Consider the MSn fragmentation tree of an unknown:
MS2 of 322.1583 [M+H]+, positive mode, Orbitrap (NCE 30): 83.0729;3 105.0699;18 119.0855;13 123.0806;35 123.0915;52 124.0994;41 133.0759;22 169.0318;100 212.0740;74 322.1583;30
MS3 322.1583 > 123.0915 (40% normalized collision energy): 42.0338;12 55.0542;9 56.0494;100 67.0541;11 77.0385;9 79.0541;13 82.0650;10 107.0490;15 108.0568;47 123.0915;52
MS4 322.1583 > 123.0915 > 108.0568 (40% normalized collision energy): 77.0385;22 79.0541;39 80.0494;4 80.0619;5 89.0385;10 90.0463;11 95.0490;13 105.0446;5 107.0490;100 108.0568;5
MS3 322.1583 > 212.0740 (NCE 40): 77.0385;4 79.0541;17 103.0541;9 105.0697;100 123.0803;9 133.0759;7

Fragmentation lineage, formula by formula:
C16H24N3O2S+ -(C9H13NO2S)-> C7H11N2+
C16H24N3O2S+ -(C6H10N2)-> C10H14NO2S+
Question: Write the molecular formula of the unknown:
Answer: C16H23N3O2S
Question: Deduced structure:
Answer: Cc1ccc(C)c(S(=O)(=O)N(C)Cc2c(C)nn(C)c2C)c1
